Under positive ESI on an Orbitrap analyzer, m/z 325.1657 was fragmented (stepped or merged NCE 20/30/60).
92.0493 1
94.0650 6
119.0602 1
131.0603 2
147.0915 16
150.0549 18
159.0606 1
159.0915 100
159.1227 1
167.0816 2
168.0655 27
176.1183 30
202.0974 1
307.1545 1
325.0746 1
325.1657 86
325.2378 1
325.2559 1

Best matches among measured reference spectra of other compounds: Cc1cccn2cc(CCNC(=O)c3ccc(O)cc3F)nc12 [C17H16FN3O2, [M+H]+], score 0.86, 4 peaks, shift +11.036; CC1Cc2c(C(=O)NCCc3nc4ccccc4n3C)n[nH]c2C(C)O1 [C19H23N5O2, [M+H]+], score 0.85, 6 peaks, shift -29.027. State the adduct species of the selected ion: [M+H]+. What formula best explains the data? C18H20N4O2.
